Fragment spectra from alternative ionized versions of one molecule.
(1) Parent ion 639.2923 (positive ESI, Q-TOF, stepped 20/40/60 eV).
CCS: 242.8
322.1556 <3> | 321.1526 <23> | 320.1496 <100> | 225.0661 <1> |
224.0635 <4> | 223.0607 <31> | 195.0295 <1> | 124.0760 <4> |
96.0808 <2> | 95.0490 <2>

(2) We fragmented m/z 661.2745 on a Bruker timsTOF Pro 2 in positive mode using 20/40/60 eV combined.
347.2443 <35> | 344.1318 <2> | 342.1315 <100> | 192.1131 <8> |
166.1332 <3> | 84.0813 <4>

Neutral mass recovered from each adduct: 319.1425 from 639.2923 as [2M+H]+, 319.1426 from 661.2745 as [2M+Na]+.
{"formula": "C17H21NO5", "fragments": "from the [2M+H]+ precursor, 320.1496 C17H22NO5+; 223.0607 C11H11O5+; 124.0760 C7H10NO+", "smiles": "C=C1CCN(C(=O)c2ccc(OCC(=O)O)c(OCC)c2)CC1"}
